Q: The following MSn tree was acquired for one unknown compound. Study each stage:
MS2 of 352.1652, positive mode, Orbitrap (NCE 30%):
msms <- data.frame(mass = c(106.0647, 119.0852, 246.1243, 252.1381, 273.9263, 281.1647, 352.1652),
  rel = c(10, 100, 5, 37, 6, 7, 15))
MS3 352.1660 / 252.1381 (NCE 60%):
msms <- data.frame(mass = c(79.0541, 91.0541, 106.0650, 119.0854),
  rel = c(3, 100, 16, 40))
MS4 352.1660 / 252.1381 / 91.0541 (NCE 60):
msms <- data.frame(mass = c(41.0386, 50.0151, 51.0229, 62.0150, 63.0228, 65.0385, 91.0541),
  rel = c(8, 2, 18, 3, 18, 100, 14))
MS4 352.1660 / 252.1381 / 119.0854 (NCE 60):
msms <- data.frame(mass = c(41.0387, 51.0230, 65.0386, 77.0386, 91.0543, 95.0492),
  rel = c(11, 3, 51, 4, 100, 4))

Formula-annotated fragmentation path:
C20H22N3O3+, minus C3H4N2O2 gives C17H18NO+, minus C10H11NO gives C7H7+
C20H22N3O3+, minus C3H4N2O2 gives C17H18NO+, minus C8H7NO gives C9H11+
What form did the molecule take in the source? [M+H]+
Chemical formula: C20H21N3O3
Top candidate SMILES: CC(C)(C(=O)Nc1ccc(CC2NC(=O)NC2=O)cc1)c1ccccc1
